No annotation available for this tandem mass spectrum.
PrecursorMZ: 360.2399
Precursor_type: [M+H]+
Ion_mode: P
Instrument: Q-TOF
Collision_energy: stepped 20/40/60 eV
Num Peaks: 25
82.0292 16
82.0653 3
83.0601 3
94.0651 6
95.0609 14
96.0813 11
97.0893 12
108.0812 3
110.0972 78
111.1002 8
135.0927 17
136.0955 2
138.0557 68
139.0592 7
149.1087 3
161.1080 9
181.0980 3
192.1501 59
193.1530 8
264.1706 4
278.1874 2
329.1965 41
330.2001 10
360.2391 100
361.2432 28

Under [M+H]+, neutral M equals 360.2399 - 1.0073 = 359.2326 Da.
Candidate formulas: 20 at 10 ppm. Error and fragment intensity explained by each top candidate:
C19H29N5O2 +1.4 ppm, 87%
C16H30FN5O3 -1.8 ppm, 83%
C17H34N3O3P -3.2 ppm, 81%
C14H30ClN9 +3.8 ppm, 80%
The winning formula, C19H29N5O2, shows a +1.4 ppm deviation and RDBE 8.
Going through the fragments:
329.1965 C18H25N4O2+, loss of methylamine (CH5N)
192.1501 C11H18N3+, loss of C8H12N2O2
138.0557 C7H8NO2+, loss of C12H22N4
135.0927 C8H11N2+, loss of C11H19N3O2
110.0972 C7H12N+, loss of C12H18N4O2
95.0609 C5H7N2+, loss of C14H23N3O2
82.0292 C4H4NO+, loss of C15H26N4O
Which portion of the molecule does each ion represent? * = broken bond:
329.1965 *CCCC(CN(C)C(=O)c1c(C)noc1CC)C(*)c1ccnn1C
192.1501 *CC1CCCN(C)C1c1ccnn1C
138.0557 *C(=O)c1c(C)noc1CC
110.0972 *CC1CCCN(C)C1*
Best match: CCc1onc(C)c1C(=O)N(C)CC1CCCN(C)C1c1ccnn1C [C19H29N5O2]
